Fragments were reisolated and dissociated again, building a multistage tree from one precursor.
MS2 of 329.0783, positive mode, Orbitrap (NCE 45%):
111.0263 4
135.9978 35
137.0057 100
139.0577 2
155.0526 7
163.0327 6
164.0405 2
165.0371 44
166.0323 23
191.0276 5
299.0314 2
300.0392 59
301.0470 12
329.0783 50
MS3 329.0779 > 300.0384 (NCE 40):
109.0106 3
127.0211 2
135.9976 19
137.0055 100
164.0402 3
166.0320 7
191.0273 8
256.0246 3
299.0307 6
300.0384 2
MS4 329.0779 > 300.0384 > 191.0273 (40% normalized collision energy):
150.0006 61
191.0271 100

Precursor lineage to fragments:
C17H17N2OS2+ -(C2H5)-> C15H12N2OS2+ -(C6H5S)-> C9H7N2OS+
Q: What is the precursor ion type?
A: [M+H]+
Q: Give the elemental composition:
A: C17H16N2OS2
Q: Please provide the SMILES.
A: c1ccc(SCC)cc1C(=O)Nc1ccc2nc(C)sc2c1
